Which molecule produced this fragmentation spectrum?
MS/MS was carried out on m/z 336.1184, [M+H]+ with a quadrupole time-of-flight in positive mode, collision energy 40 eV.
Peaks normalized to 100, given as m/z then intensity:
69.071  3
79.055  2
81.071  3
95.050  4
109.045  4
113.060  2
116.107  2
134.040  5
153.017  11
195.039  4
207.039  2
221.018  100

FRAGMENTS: 221.018 C10H6FN2OS+; 195.039 C9H8FN2S+; 109.045 C7H6F+; 95.050 C6H7O+; 81.071 C6H9+
FORMULA: C16H18FN3O2S
SMILES: CC(C)(O)C1CN(C(=O)Nc2ncc(-c3ccccc3F)s2)C1
